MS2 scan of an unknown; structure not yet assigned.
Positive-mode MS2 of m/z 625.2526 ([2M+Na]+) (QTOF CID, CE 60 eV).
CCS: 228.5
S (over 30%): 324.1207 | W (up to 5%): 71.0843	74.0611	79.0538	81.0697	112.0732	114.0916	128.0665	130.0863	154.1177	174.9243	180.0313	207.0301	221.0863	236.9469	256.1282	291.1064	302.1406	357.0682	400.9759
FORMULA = C17H19NO4
SMILES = Cc1ccc2c(CC(=O)N3CCC(C)(C(=O)O)C3)coc2c1
